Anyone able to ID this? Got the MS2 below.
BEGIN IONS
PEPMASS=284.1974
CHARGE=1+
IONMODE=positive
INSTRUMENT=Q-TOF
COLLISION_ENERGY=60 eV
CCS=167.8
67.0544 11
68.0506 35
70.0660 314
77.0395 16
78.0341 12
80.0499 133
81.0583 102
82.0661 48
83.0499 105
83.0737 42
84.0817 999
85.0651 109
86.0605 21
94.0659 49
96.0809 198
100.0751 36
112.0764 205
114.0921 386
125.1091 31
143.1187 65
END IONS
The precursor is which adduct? [M+H]+. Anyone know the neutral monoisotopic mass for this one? 283.1896. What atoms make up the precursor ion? C14H26N3O3+. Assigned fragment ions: 114.0921 C6H12NO+, 112.0764 C6H10NO+, 96.0809 C6H10N+, 84.0817 C5H10N+, 70.0660 C4H8N+. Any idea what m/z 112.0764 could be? C6H10NO+. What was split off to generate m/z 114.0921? C8H14N2O2. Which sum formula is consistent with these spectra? C14H25N3O3. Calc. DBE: 4. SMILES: C1CCOC1CNCC(=O)N1CCCC(C(=O)NC)C1.
